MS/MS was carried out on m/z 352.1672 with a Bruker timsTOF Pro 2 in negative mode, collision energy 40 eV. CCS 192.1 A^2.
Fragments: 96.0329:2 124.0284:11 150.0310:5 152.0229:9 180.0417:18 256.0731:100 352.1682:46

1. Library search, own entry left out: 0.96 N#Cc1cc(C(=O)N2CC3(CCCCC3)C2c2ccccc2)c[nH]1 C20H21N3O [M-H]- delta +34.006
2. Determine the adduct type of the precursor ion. [M-H]-
3. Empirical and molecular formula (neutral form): C20H23N3O3
4. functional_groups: amide, benzene ring, pyrimidine
5. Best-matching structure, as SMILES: Cn1c(=O)[nH]cc(C(=O)N2CC3(CCCCC3)C2c2ccccc2)c1=O
